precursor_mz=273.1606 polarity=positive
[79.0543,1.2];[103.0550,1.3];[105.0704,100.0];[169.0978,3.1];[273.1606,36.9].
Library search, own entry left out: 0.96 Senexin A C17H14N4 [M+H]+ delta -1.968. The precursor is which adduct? [M+H]+. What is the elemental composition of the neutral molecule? C16H20N2O2. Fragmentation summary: 169.0978 C8H13N2O2+; 105.0704 C8H9+. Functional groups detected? carboxylic acid; benzene ring; pyrazole. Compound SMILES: Cc1ccc(Cn2nc(C)c(CCC(=O)O)c2C)cc1. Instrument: Bruker timsTOF Pro 2. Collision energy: 20 eV. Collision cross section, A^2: 164.4.
